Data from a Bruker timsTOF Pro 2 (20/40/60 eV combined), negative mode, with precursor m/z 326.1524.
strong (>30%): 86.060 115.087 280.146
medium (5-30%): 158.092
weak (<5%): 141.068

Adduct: [M+HCOO]-
Formula: C14H20FN3O2
Fragments: 280.146 C14H19FN3O2-; 158.092 C6H12N3O2-; 115.087 C5H11N2O-; 86.060 C4H8NO-
Neutral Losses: CH2O2 (formic acid from the adduct) to 280.146
Smiles: N(CC(C)(C)C(N)=O)C(=O)NCCc1ccc(F)cc1
